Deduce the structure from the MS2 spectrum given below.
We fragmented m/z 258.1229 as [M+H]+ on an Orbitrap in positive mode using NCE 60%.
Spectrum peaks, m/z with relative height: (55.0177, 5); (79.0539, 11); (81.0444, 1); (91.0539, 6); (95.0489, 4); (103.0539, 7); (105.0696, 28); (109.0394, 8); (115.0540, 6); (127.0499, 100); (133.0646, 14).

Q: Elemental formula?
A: C14H15N3O2
Q: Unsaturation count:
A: 9
Q: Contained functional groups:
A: amide; alcohol; benzene ring; imidazole
Q: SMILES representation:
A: c1ccc2c(c1)CC(O)C2NC(=O)c1cn(C)cn1
